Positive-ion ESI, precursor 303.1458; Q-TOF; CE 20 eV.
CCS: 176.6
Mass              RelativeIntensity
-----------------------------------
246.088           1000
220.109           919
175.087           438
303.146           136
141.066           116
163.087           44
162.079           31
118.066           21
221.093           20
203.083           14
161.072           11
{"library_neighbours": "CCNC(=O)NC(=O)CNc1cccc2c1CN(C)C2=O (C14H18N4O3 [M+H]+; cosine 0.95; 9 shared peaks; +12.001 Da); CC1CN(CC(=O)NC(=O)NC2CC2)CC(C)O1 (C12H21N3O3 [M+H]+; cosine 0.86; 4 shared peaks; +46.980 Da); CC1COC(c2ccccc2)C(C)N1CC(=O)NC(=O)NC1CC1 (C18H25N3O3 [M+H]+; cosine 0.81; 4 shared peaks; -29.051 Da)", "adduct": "[M+H]+", "formula": "C15H18N4O3", "fragments": "246.088 C12H12N3O3+; 220.109 C11H14N3O2+; 175.087 C10H11N2O+", "rdbe": "9", "smiles": "CN1Cc2c(NCC(=O)NC(=O)NC3CC3)cccc2C1=O", "name": "3-cyclopropyl-1-{2-[(2-methyl-1-oxo-2,3-dihydro-1H-isoindol-4-yl)amino]acetyl}urea"}
